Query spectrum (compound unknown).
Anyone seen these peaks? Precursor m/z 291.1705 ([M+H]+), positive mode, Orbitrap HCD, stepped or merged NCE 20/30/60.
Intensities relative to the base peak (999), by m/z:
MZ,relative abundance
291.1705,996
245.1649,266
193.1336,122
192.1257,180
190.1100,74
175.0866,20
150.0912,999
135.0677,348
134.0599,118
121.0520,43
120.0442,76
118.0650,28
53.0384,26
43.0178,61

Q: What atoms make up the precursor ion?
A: C16H23N2O3+
Q: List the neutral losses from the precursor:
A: CH2O2 (formic acid (or H2O + CO)) to 245.1649
Q: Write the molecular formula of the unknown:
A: C16H22N2O3
Q: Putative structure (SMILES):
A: COc1ccccc1N1CCN(C(C(=O)O)C2CC2)CC1
